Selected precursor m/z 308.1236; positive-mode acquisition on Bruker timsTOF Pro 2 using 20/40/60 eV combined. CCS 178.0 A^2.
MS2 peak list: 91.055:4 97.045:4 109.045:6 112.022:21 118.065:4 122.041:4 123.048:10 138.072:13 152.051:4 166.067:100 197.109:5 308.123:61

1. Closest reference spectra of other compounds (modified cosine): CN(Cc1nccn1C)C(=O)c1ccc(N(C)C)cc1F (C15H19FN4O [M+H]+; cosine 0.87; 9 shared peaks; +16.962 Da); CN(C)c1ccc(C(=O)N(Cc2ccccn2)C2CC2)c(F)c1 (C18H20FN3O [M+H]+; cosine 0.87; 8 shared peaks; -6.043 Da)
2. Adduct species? [M+H]+
3. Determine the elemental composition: C15H18FN3OS
4. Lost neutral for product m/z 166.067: C6H10N2S
5. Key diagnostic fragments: 109.045 = fluorobenzyl
6. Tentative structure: Cc1ncc(CN(C)C(=O)c2ccc(N(C)C)c(F)c2)s1
